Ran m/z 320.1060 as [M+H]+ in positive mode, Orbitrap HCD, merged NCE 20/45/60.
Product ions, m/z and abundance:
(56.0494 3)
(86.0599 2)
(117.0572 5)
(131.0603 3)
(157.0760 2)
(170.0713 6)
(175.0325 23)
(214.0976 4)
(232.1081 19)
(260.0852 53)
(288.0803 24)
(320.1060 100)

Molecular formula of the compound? C15H17N3O3S
Structure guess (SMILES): COC(=O)CSc1nc(N2CCOCC2)c2ccccc2n1
